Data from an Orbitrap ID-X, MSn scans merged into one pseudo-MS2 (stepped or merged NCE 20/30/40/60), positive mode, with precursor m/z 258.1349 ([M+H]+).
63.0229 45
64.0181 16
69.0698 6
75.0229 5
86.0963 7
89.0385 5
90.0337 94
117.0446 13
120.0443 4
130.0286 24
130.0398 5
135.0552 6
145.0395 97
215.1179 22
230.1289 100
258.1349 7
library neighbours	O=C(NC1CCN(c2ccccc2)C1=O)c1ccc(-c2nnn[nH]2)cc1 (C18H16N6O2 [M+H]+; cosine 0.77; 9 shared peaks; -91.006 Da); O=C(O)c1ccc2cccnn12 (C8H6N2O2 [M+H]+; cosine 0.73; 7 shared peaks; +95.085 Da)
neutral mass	257.1277
formula	C13H15N5O
fragments	130.0286 C8H4NO+, 90.0337 C6H4N+, 86.0963 C5H12N+, 69.0698 C5H9+, 64.0181 C4H2N+
smiles	CC1CCCN1C(=O)c1ccc(-c2nn[nH]n2)cc1
